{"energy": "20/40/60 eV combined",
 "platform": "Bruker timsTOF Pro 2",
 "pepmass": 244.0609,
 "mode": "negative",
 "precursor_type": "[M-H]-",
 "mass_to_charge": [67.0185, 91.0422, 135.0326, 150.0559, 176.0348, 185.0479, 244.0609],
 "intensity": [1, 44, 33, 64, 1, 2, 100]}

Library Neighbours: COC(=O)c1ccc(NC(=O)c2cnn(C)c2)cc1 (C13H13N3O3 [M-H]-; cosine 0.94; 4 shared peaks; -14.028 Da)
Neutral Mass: 245.0688
Formula: C13H11NO4
Fragments: 150.0559 C8H8NO2-; 135.0326 C7H5NO2-
Groups: ester; amide; methoxy; benzene ring; furan
Smiles: COC(=O)c1ccc(NC(=O)c2ccoc2)cc1
Name: methyl 4-(furan-3-amido)benzoate
